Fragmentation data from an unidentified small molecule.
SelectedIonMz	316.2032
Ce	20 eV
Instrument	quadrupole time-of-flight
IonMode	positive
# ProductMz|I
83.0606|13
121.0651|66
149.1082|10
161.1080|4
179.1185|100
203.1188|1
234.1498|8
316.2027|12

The [M+H]+ assignment implies a neutral mass of 316.2032 - 1.0073 = 315.1959 Da.
Mass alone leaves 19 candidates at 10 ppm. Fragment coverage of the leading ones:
C15H26FN3O3 +0.3 ppm, 93%
C18H25N3O2 +4.0 ppm, 100%
C15H29N3O2S -6.7 ppm, 93%
C11H22FN9O +8.8 ppm, 96%
Best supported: C18H25N3O2, mass error +4.0 ppm, RDBE 8.
Observed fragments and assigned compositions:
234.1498 C14H20NO2+, loss of C4H6N2
179.1185 C10H15N2O+, loss of C8H11NO
161.1080 C10H13N2+, loss of C8H13NO2
149.1082 C9H13N2+, loss of C9H13NO2
121.0651 C8H9O+, loss of C10H17N3O; methoxybenzyl
83.0606 C4H7N2+, loss of C14H19NO2
Candidate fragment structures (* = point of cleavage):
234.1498 *C(NCc1ccc(OC)cc1)C1CCOCC1
179.1185 *C(c1nccn1C)C1CCOCC1
121.0651 *Cc1ccc(OC)cc1
83.0606 *c1nccn1C
Confirmed: COc1ccc(CNC(c2nccn2C)C2CCOCC2)cc1 (C18H25N3O2).
